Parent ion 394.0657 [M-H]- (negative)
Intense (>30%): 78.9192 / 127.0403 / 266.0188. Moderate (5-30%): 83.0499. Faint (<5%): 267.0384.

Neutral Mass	395.0732
Formula	C18H22BrNO4
Precursor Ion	C18H21BrNO4-
Fragments	266.0188 C12H13BrNO-, 127.0403 C6H7O3-, 83.0499 C5H7O-, 78.9192 Br-
Diagnostic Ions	78.9192 = bromide
Smiles	CC(C)(CC(=O)N1CC2(CCOCC2)c2ccc(Br)cc21)C(=O)O
Instrument	Bruker timsTOF Pro 2
Collision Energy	40 eV
Ccs	182.4
